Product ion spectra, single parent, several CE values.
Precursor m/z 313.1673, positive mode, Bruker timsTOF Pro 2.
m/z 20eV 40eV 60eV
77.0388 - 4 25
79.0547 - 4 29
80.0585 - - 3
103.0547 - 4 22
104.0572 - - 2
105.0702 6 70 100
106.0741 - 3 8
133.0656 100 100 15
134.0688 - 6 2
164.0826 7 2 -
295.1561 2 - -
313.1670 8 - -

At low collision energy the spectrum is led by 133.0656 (C9H9O+); at high energy, 105.0702 (C8H9+) takes over.
ADDUCT: [M+H]+
FORMULA: C17H20N4O2
SMILES: Cc1cccc(C(=O)NC2CCN(c3cnn(C)c3)C2=O)c1C
